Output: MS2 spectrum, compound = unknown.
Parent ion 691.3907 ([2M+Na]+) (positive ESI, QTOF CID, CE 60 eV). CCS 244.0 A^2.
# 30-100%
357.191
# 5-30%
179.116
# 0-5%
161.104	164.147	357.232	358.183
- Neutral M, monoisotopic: 334.2005
- The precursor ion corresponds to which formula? C34H52N8NaO6+
- Fragment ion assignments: 179.116 C8H16N2NaO+
- Write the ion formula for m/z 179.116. C8H16N2NaO+
- Formula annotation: C17H26N4O3
- rdbe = 7
- Functional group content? amide; lactam; pyrimidine
- Structure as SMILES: CC(CNC(=O)CCc1c(C)nc(C)[nH]c1=O)N1CCCCC1=O
